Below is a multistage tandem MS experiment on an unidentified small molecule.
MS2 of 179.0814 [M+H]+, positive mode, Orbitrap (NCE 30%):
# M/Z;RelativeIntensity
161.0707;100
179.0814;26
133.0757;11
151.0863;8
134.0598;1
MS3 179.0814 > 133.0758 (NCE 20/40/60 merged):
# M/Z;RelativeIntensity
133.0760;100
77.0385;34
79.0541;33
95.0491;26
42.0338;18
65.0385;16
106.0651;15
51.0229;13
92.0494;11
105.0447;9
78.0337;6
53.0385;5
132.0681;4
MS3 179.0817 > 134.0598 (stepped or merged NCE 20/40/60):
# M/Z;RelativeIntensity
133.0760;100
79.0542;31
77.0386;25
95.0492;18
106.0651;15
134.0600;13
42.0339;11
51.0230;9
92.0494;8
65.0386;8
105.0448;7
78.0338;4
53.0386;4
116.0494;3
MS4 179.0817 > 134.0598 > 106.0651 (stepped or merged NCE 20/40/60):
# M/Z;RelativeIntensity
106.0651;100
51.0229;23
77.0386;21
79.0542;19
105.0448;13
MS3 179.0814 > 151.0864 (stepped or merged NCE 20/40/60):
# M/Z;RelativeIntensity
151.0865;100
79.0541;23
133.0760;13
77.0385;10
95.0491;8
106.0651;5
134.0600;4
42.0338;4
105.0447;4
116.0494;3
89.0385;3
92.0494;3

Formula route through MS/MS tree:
C9H11N2O2+ -(CH2O2)-> C8H9N2+
C9H11N2O2+ -(CH3NO)-> C8H8NO+ -(CO)-> C7H8N+
C9H11N2O2+ -(CO)-> C8H11N2O+
1. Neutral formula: C9H10N2O2
2. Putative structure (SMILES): Nc1ncc2c(c1C(=O)O)CCC2
